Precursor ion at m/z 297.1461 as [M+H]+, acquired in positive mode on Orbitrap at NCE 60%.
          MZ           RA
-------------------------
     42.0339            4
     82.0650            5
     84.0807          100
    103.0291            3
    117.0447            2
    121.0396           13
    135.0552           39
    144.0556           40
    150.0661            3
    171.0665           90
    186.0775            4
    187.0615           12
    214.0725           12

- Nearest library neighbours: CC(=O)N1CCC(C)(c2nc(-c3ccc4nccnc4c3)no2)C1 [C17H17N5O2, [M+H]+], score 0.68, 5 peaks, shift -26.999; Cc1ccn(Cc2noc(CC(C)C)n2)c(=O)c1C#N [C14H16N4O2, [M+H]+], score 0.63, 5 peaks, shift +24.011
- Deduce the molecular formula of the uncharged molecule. C15H16N6O
- Precursor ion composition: C15H17N6O+
- Determine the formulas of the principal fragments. 171.0665 C9H7N4+, 144.0556 C8H6N3+, 135.0552 C7H7N2O+, 121.0396 C6H5N2O+, 84.0807 C5H10N+
- Functional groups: tertiary amine, pyridine, pyrrolidine, imidazole
- Top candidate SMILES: CN1CCCC1c1nc(-c2ccnc(-n3ccnc3)c2)no1
